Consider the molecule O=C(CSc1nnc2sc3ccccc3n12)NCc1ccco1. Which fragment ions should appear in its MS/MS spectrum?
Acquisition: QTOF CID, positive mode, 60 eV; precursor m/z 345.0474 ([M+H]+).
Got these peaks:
+++ [30-100%] at m/z 81.034 [C5H5O+], 102.035, 177.978, 191.982.
++ [5-30%] at m/z 130.041, 134.006, 149.017, 165.979.
